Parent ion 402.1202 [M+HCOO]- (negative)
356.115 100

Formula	C20H15N5O2
Fragments	356.115 C20H14N5O2-
Neutral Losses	CH2O2 (formic acid from the adduct) to 356.115
Smiles	O=C(Nc1ccccc1)c1cccc(C(=O)Nc2ccc3nncn3c2)c1
Instrument	Orbitrap ID-X
Collision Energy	20% (normalized)
